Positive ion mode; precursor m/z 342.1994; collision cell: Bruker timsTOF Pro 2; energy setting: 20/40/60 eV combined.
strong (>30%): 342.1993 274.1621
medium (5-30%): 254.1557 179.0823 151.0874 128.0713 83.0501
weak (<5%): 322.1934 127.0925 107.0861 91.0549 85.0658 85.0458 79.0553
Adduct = [M+H]+
Neutral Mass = 341.1915
Precursor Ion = C17H26F2N3O2+
Fragments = 274.1621 C14H22F2NO2+, 254.1557 C14H21FNO2+, 179.0823 C9H11N2O2+, 128.0713 C6H10NO2+, 107.0861 C8H11+, 83.0501 C5H7O+
Formula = C17H25F2N3O2
Rdbe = 6
Groups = amide, pyrazole
Smiles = O=C(NCCC1CCC(F)(F)CC1)C1OCCC1Cn1cccn1
